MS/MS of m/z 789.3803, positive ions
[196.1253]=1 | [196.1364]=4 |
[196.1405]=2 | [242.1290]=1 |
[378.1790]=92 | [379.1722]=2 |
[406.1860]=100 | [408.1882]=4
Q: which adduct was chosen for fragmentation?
[2M+Na]+
Provide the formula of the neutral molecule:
C20H25N5O3
Give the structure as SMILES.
C=C(C)CCC(=O)N1CCOCC1CNC(=O)c1ccccc1-n1ccnn1
Instrument:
Bruker timsTOF Pro 2
Which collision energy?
60 eV
Collision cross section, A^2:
271.0
